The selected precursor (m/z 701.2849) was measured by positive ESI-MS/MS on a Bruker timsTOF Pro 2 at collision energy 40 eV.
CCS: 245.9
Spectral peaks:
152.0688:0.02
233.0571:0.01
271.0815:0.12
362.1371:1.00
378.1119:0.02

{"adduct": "[2M+Na]+", "neutral_mass": "339.1471", "formula": "C20H21NO4", "smiles": "O=C(OCC(=O)N1CCCC1)c1ccccc1OCc1ccccc1"}
